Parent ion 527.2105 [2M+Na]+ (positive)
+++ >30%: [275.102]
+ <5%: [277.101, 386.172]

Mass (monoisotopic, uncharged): 252.1110. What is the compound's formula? C12H16N2O4. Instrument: Bruker timsTOF Pro 2. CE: 20 eV. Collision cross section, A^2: 220.7.
